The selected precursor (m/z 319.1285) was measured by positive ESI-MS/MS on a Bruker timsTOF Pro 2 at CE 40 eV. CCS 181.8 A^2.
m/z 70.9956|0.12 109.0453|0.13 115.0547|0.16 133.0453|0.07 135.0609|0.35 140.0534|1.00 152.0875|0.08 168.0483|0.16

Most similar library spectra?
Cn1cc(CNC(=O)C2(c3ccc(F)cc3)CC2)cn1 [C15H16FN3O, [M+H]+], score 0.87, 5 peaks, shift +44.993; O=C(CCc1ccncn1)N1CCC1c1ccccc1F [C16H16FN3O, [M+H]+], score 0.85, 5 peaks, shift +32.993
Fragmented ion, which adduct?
[M+H]+
Possible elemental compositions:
C17H19FN2OS (+3.2 ppm), C9H15F5N6O (-4.8 ppm), C17H14N6O (-5.3 ppm), C12H22N4O2S2 (+8.8 ppm); 56 CHNOPSFCl formulas within 10 ppm
Based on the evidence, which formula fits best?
C17H19FN2OS
Label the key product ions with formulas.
168.0483 C8H10NOS+, 140.0534 C7H10NS+, 135.0609 C9H8F+
Determine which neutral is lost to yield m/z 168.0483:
C9H10FN
Moieties:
amide; benzene ring; thiazole; aryl fluoride
SMILES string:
C1(c2ccc(F)cc2)CC1NC(=O)Cc1csc(C(C)C)n1
